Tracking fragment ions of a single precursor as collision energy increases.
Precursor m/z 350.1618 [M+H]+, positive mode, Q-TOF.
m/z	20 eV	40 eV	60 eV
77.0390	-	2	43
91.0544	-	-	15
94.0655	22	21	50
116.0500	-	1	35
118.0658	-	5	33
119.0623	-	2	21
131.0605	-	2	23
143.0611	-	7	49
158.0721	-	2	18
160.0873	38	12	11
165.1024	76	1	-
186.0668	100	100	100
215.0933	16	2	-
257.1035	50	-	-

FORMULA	C19H19N5O2
SMILES	O=C(CCNC(=O)Nc1ccn(-c2ccccc2)n1)Nc1ccccc1
NAME	N-phenyl-3-{[(1-phenyl-1H-pyrazol-3-yl)carbamoyl]amino}propanamide
